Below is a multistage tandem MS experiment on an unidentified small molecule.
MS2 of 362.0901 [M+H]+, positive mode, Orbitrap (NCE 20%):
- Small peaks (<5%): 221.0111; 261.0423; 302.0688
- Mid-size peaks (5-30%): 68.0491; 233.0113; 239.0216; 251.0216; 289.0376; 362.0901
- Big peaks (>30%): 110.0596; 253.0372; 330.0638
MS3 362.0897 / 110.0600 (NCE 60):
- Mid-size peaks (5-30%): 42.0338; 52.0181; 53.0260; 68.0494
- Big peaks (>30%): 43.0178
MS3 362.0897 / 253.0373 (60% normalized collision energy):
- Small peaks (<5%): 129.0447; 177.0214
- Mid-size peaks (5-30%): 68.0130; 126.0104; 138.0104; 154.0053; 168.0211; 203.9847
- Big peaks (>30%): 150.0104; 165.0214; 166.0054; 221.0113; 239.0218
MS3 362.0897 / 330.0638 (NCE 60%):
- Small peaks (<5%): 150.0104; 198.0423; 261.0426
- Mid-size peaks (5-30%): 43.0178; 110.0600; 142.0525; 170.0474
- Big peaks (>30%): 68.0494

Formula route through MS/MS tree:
C17H17ClN3O4+, minus C11H9ClN2O3 gives C6H8NO+
C17H17ClN3O4+, minus C6H7NO gives C11H10ClN2O3+
C17H17ClN3O4+, minus CH4O gives C16H13ClN3O3+
Question: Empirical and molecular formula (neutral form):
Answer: C17H16ClN3O4
Question: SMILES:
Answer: COC(=O)c1c(NCc2c(C)noc2C)c2cccc(Cl)c2[nH]c1=O
